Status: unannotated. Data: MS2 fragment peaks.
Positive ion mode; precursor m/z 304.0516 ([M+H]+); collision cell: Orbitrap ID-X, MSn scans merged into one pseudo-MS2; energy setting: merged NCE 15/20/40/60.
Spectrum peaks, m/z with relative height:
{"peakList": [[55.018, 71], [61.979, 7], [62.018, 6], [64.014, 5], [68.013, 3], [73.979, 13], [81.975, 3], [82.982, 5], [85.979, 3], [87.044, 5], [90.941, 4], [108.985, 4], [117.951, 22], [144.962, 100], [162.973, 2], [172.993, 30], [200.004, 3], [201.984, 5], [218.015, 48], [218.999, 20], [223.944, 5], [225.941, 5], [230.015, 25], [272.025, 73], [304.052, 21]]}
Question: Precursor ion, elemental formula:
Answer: C11H15ClN3O3S+
Question: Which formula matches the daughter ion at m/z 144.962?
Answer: C4H2ClN2S+
Question: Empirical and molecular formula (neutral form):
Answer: C11H14ClN3O3S
Question: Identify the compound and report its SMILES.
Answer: CCSc1ncc(Cl)c(C(=O)NCCC(=O)OC)n1
